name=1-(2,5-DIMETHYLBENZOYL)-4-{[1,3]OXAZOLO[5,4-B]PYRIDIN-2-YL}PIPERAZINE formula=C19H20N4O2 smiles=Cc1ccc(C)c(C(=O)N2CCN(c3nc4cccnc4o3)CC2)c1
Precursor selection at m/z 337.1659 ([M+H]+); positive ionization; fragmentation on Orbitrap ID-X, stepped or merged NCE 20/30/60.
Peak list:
- BIG PEAKS (above 30% of base peak): 105.0694	133.0643
- MID-SIZE PEAKS (5-30%): 123.0799
- SMALL PEAKS (below 5%): 79.0538	103.0538	337.1654
